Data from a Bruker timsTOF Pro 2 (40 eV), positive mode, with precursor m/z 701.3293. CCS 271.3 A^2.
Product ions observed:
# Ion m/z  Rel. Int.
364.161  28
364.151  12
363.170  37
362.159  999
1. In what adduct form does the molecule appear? [2M+Na]+
2. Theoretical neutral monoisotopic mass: 339.1695
3. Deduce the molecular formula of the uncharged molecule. C18H21N5O2
4. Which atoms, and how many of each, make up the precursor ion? C36H42N10NaO4+
5. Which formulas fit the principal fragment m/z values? 362.159 C18H21N5NaO2+
